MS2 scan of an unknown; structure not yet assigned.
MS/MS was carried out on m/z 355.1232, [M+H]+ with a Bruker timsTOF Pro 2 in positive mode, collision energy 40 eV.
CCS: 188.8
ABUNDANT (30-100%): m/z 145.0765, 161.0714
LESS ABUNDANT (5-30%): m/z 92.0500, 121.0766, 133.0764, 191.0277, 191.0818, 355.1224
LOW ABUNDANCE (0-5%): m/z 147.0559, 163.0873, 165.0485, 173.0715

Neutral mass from [M+H]+: 355.1232 - 1.0073 = 354.1159 Da.
Got 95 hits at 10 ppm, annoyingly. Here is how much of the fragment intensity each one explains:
C15H19FN4O3S -0.8 ppm, 100%
C16H23N2O3PS -2.2 ppm, 100%
C18H18N4O2S +2.5 ppm, 100%
C17H23ClN2O2S -2.7 ppm, 100%
C17H20ClFN2O3 +3.6 ppm, 100%
Fragment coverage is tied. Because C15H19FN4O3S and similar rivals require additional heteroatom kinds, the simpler C18H18N4O2S is chosen (+2.5 ppm; RDBE 12).
Subformula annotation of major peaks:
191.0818 C10H11N2O2+, loss of C8H8N2S
191.0277 C9H7N2OS+, loss of C9H12N2O
173.0715 C10H9N2O+, loss of C8H10N2OS
165.0485 C8H9N2S+, loss of C10H10N2O2
161.0714 C9H9N2O+, loss of C9H10N2OS
147.0559 C8H7N2O+, loss of C10H12N2OS
145.0765 C9H9N2+, loss of C9H10N2O2S
133.0764 C8H9N2+, loss of C10H10N2O2S
121.0766 C7H9N2+, loss of C11H10N2O2S
Substructures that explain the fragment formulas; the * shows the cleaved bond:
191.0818 *C(=O)c1cccnc1N1CCOCC1
191.0277 *C(=O)Nc1ccc2nc(C)sc2c1
165.0485 *Nc1ccc2nc(C)sc2c1
161.0714 *c1cccnc1N1CCOCC1
Name: N-(2-methyl-1,3-benzothiazol-6-yl)-2-(morpholin-4-yl)pyridine-3-carboxamide; Formula: C18H18N4O2S; SMILES: Cc1nc2ccc(NC(=O)c3cccnc3N3CCOCC3)cc2s1
